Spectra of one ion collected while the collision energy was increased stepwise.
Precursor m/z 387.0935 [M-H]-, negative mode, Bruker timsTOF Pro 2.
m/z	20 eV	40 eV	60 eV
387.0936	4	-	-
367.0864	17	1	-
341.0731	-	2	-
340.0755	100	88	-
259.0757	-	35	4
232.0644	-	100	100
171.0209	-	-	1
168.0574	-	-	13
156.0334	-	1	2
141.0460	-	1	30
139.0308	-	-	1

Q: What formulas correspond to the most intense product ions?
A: 367.0864 C18H15N4O3S-; 340.0755 C17H14N3O3S-; 141.0460 C9H5N2-
Q: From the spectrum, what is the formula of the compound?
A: C18H17FN4O3S
Q: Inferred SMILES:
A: CN(C)S(=O)(=O)c1ccc(F)c(NC(=O)c2cnn(-c3ccccc3)c2)c1
